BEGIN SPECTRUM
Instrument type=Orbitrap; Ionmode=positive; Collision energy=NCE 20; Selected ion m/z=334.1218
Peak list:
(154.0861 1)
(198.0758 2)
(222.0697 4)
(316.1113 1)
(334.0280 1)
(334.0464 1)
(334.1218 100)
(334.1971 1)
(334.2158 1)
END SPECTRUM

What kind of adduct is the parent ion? [M+H]+. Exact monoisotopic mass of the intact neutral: 333.1147. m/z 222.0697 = C10H12N3OS+. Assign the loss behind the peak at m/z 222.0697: C6H8O2. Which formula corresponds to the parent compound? C16H19N3O3S. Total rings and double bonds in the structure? 9. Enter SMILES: O=C(Nc1nc2c(s1)CCCC2)c1coc(C2CCOCC2)n1.
